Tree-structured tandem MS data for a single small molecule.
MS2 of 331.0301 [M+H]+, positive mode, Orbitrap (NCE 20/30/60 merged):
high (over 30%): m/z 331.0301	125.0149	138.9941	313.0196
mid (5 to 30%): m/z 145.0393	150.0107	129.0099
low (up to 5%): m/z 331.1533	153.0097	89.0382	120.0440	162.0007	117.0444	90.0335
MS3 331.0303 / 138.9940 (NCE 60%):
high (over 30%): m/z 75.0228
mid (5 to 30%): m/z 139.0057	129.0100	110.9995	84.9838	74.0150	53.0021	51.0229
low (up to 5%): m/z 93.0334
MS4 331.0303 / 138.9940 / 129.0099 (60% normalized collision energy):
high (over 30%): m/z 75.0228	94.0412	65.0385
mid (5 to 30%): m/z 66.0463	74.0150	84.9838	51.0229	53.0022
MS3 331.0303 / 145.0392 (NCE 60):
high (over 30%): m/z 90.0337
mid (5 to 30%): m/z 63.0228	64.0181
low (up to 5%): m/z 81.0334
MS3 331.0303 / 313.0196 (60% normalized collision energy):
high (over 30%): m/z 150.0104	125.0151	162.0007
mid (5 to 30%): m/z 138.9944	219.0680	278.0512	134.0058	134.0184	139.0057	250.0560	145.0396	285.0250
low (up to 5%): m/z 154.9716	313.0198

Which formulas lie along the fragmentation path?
C16H12ClN2O2S+, minus C9H8N2OS gives C7H4ClO+
C16H12ClN2O2S+, minus C8H7ClOS gives C8H5N2O+
C16H12ClN2O2S+, minus H2O gives C16H10ClN2OS+
1. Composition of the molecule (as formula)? C16H11ClN2O2S
2. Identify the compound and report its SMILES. O=C(CSc1nc(=O)c2ccccc2[nH]1)c1ccc(Cl)cc1
